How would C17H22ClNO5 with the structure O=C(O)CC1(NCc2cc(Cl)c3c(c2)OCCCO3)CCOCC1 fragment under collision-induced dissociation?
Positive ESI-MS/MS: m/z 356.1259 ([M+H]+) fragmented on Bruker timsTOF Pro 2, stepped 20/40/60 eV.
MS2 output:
- +++ over 30%: 197.037 [C10H10ClO2+]
- ++ 5 to 30%: 169.006 [C8H6ClO2+]	157.006 [C7H6ClO2+]
- + up to 5%: 356.127 [C17H23ClNO5+]	133.066 [C9H9O+]	105.071 [C8H9+]	77.040 [C6H5+]
CCS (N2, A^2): 185.2
